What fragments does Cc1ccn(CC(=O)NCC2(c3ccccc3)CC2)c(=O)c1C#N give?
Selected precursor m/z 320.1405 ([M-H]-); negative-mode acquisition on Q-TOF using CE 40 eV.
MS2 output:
132.033 [100.0] [C7H4N2O-] 145.041 [45.7] [C8H5N2O-] 104.038 [9.1] [C6H4N2-] 147.056 [7.1] [C8H7N2O-] 89.014 [6.6] [C5HN2-] 118.030 [3.9] [C7H4NO-] 105.022 [2.1] [C6H3NO-].
